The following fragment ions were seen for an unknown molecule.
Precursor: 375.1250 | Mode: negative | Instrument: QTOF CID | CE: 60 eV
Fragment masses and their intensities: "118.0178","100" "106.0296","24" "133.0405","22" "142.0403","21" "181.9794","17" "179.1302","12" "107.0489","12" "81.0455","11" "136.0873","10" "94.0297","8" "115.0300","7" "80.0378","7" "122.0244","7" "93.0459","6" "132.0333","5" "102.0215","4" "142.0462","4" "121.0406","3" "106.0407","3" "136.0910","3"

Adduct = [M-H]-
Fragments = 179.1302 C9H15N4-; 142.0462 C5H8N3S-; 136.0873 C7H10N3-; 133.0405 C7H5N2O-; 115.0300 C7H3N2-; 93.0459 C5H5N2-; 81.0455 C4H5N2-; 80.0378 C4H4N2-
Formula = C16H20N6O3S
Groups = tertiary amine, sulfonamide, pyridine, piperazine, imidazole
Smiles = CCN1CCN(S(=O)(=O)c2cnc3onc(C)c3c2)CC1c1ncc[nH]1
